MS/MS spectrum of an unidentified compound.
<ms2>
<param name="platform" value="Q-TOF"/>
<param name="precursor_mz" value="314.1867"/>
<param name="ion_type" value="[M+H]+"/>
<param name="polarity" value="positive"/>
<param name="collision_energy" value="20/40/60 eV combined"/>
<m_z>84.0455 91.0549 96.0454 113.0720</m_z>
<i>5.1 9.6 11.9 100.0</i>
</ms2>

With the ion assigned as [M+H]+, the free molecule has mass 314.1867 - 1.0073 = 313.1794.
At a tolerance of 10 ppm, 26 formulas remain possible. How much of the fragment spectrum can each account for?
C18H23N3O2 +1.3 ppm, 100%
C15H24FN3O3 -2.4 ppm, 100%
C8H21F2N9O2 +2.5 ppm, 100%
C11H20FN9O +6.2 ppm, 100%
C15H27N3O2S -9.5 ppm, 100%
Equal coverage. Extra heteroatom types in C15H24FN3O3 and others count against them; C18H23N3O2 stands (+1.3 ppm, RDBE 9).
What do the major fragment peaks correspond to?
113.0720 C5H9N2O+, loss of C13H15NO
96.0454 C5H6NO+, loss of C13H18N2O
91.0549 C7H7+, loss of C11H17N3O2; benzyl/tropylium
84.0455 C4H6NO+, loss of C14H18N2O
Assigned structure Cc1cc(CNC(=O)NCC2(Cc3ccccc3)CCC2)no1; molecular formula C18H23N3O2.
